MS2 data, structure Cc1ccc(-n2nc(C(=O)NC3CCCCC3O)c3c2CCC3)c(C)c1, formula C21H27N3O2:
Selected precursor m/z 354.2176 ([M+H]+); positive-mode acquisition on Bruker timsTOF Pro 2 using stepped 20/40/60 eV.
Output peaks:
mass=183.0931;height=4 | mass=184.1127;height=7 |
mass=195.0936;height=5 | mass=196.1008;height=5 |
mass=239.1191;height=100 | mass=257.1289;height=7 |
mass=336.2082;height=10 | mass=354.2180;height=35
